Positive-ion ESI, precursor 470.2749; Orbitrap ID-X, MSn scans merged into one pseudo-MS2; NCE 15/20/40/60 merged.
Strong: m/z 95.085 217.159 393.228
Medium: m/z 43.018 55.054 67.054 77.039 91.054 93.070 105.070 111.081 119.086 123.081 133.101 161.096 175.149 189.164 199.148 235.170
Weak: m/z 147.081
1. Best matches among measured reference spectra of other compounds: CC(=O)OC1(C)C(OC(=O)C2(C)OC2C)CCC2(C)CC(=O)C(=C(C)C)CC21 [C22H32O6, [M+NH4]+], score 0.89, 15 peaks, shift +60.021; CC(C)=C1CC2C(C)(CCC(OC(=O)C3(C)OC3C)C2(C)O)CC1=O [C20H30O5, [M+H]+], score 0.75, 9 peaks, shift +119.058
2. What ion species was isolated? [M+NH4]+
3. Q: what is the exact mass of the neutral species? 452.2410
4. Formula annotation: C24H36O8
5. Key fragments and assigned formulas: 393.228 C22H33O6+, 217.159 C15H21O+, 175.149 C13H19+, 123.081 C8H11O+, 105.070 C8H9+, 95.085 C7H11+, 91.054 C7H7+, 67.054 C5H7+
6. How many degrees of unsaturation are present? 7
7. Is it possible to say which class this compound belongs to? Sesquiterpenoids
8. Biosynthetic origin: Terpenoids / Sesquiterpenoids
9. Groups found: ester; ketone; alcohol
10. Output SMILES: OC(C)(C(=O)OC1CCC2(C)CC(=O)C(=C(C)C)CC2C1(C)OC(C)=O)C(C)OC(C)=O
11. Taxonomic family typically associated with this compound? Asteraceae
